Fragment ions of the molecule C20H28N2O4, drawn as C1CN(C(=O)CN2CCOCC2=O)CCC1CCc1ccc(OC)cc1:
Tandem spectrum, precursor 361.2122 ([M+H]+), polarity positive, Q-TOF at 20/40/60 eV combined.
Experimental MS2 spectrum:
86.061	0.392 <C4H8NO+>
114.056	0.419 <C5H8NO2+>
121.065	0.072 <C8H9O+>
142.050	0.431 <C6H8NO3+>
147.081	0.022 <C10H11O+>
220.170	1.000 <C14H22NO+>
361.214	0.046 <C20H29N2O4+>
